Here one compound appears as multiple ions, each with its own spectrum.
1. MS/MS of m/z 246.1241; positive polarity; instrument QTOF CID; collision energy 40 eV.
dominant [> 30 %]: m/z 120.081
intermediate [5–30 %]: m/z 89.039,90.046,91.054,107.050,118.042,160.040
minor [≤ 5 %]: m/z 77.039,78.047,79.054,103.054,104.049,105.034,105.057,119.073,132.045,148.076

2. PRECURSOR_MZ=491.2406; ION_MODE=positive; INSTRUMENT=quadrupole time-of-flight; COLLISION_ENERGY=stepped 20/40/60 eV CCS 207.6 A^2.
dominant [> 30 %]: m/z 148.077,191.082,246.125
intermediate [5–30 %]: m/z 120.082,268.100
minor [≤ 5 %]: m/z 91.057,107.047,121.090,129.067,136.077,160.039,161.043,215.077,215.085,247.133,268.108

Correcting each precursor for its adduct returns 245.1168 from 246.1241 as [M+H]+, 245.1167 from 491.2406 as [2M+H]+.
Q: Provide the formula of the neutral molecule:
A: C13H15N3O2
Q: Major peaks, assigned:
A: from the [M+H]+ precursor, 160.040 C9H6NO2+, 120.081 C8H10N+, 91.054 C7H7+, 90.046 C7H6+, 89.039 C7H5+
Q: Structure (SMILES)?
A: C#CCNC(=O)NCc1ccc(C(=O)NC)cc1
Q: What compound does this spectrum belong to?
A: N-methyl-4-({[(prop-2-yn-1-yl)carbamoyl]amino}methyl)benzamide
